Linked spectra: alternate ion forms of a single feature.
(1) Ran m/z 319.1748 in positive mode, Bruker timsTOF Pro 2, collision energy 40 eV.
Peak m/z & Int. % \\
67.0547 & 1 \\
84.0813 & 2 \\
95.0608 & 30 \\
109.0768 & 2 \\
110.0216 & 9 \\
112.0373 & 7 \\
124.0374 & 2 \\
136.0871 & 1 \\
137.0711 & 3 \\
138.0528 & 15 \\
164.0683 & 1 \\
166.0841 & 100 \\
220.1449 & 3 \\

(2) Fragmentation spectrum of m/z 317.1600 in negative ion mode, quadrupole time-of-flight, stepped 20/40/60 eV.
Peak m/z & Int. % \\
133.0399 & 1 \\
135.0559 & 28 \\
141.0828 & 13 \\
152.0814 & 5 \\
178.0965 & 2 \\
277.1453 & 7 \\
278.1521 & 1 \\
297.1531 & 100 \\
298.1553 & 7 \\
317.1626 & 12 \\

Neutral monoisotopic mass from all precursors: 318.1675 from 319.1748 as [M+H]+; 318.1673 from 317.1600 as [M-H]-.
What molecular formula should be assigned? C14H21F3N4O. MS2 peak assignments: from the [M-H]- precursor, 297.1531 C14H19F2N4O-; 277.1453 C14H18FN4O-; 152.0814 C7H10N3O-; 141.0828 C7H10FN2-; 135.0559 C7H7N2O-. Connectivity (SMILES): Cn1nccc1CCC(=O)NC1CCCN(CC(F)(F)F)C1.
